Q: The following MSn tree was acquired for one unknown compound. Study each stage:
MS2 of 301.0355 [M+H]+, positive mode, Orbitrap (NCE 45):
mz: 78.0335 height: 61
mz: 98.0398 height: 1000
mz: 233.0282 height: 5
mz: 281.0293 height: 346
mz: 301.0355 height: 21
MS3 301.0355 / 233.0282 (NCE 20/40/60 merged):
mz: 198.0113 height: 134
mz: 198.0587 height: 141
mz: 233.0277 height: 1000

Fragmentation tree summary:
C13H9ClF3N2O+, minus CH2F2O gives C12H7ClFN2+
Elemental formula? C13H8ClF3N2O
SMILES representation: FC(F)(F)c1ccc(Cl)cc1NC(=O)c1ccncc1
